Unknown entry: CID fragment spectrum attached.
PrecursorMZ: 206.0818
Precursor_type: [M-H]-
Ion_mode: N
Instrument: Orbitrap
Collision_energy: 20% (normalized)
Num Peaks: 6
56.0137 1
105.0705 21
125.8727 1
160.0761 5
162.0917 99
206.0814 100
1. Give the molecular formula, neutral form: C11H13NO3
2. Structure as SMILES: Cc1ccc(C(=O)NCC(=O)O)cc1C
3. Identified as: 3,4-Dimethylhippuric acid
